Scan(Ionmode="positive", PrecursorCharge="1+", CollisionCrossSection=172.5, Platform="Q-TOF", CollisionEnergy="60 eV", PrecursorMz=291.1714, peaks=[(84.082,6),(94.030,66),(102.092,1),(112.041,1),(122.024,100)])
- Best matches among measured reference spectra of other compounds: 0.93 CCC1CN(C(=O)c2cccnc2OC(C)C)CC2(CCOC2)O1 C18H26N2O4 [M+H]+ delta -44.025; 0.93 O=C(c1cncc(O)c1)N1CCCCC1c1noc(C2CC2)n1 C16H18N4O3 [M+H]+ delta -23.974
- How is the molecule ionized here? [M+H]+
- Empirical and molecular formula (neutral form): C16H22N2O3
- Composition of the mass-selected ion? C16H23N2O3+
- Top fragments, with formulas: 122.024 C6H4NO2+; 94.030 C5H4NO+; 84.082 C5H10N+
- Structure, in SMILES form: O=C(c1cccnc1O)N1CCC(OC2CCCC2)CC1
